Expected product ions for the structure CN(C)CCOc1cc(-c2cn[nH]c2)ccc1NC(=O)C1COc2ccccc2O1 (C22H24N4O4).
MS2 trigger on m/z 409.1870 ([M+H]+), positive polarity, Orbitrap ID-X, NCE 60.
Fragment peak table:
42.034 3
44.049 5
70.065 7
72.081 100
